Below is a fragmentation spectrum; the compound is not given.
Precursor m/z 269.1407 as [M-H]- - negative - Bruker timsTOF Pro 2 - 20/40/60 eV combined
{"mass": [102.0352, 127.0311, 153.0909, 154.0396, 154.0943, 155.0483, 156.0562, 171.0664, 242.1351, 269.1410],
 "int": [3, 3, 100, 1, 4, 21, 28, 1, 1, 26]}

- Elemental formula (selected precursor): C15H17N4O-
- State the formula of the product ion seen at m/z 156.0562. C9H6N3-
- Chemical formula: C15H18N4O
- Suggested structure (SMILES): CC(C)CCc1nnc(NCc2ccc(C#N)cc2)o1
